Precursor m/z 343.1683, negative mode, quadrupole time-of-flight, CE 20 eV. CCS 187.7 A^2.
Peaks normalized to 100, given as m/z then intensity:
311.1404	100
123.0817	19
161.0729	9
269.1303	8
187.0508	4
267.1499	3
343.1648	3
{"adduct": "[M-H]-", "formula": "C19H24N2O4", "precursor_ion": "C19H23N2O4-", "fragments": "311.1404 C18H19N2O3-; 269.1303 C16H17N2O2-; 187.0508 C10H7N2O2-; 161.0729 C9H9N2O-; 123.0817 C8H11O-", "neutral_losses": "CH4O (methanol) to 311.1404", "groups": "ester, amide, lactam, methoxy, benzene ring", "smiles": "C1CCC(CC(=O)Nc2cccc3c2CN(C)C3=O)(CC(=O)OC)C1"}
